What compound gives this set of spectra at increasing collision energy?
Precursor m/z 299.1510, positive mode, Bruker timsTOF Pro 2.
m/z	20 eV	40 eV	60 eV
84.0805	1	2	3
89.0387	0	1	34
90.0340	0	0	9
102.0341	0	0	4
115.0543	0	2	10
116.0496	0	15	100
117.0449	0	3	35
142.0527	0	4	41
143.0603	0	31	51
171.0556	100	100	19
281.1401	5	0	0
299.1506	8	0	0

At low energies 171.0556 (C10H7N2O+) dominates the spectrum; 116.0496 (C8H6N+) does so at high energies.
Question: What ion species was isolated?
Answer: [M+H]+
Question: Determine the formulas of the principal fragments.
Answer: 171.0556 C10H7N2O+, 143.0603 C9H7N2+, 142.0527 C9H6N2+, 117.0449 C7H5N2+, 116.0496 C8H6N+, 89.0387 C7H5+
Question: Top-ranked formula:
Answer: C16H18N4O2
Question: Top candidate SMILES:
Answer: O=C(NC1CCCCNC1=O)c1ccc(-n2cccn2)cc1
